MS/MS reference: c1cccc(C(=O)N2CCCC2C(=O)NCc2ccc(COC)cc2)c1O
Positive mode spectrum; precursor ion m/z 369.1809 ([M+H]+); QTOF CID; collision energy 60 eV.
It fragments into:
70.0659;31[C4H8N+]  77.0392;2[C6H5+]  79.0547;3[C6H7+]  91.0547;14[C7H7+]  93.0339;11[C6H5O+]  103.0549;6[C8H7+]  105.0705;12[C8H9+]  119.0498;7[C8H7O+]  120.0569;4[C8H8O+]  121.0293;100[C7H5O2+]  135.0812;17[C9H11O+]
